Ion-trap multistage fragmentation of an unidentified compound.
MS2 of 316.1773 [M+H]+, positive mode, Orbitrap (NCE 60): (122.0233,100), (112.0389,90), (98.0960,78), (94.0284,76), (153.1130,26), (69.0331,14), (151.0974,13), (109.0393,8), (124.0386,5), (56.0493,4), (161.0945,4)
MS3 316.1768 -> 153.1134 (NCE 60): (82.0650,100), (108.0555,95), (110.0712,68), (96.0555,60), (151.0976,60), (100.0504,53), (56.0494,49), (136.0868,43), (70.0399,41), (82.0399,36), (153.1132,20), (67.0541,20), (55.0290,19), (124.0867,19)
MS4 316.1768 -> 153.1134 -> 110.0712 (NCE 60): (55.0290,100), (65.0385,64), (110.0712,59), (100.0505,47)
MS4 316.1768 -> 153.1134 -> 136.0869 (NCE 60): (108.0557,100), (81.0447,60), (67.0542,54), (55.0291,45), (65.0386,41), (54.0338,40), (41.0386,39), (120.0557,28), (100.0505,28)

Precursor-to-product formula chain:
C16H22N5O2+ -(C9H9NO2)-> C7H13N4+ -(C2H5N)-> C5H8N3+
C16H22N5O2+ -(C9H9NO2)-> C7H13N4+ -(H3N)-> C7H10N3+
Q: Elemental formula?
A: C16H21N5O2
Q: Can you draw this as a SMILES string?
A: c1c(O)cncc1C(=O)N1CCC(c2nncn2C(C)C)CC1
